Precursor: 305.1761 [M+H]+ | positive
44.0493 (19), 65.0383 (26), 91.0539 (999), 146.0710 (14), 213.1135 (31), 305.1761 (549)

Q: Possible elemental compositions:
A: C19H20N4 (+0.1 ppm), C11H21F5N4 (+0.6 ppm), C9H18F2N10 (+1.4 ppm); 9 CHNOPSFCl formulas within 5 ppm
Q: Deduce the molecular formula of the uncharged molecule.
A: C19H20N4
Q: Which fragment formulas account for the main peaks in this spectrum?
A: 213.1135 C12H13N4+, 91.0539 C7H7+
Q: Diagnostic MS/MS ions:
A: 91.0539 = benzyl/tropylium
Q: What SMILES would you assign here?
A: N#Cc1ccc(N2CC3CN(Cc4ccccc4)CC3C2)nc1
Q: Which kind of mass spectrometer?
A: Orbitrap ID-X
Q: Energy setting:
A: NCE 20/30/60 merged
